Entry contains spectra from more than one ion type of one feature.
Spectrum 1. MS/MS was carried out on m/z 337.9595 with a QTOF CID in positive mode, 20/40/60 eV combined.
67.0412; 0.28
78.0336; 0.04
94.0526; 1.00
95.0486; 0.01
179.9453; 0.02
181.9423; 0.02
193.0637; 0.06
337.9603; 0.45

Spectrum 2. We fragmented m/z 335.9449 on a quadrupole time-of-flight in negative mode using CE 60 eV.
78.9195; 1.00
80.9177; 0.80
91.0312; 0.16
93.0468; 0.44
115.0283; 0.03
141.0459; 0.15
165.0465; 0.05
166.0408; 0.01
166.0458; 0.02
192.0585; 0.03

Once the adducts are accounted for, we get 336.9522 from 337.9595 as [M+H]+; 336.9522 from 335.9449 as [M-H]-.
{"formula": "C12H8BrN3O2S", "fragments": "from the [M+H]+ precursor, 94.0526 C5H6N2+, 78.0336 C5H4N+", "name": "3-bromo-4-cyano-N-(pyridin-2-yl)benzene-1-sulfonamide", "smiles": "N#Cc1ccc(S(=O)(=O)Nc2ccccn2)cc1Br"}
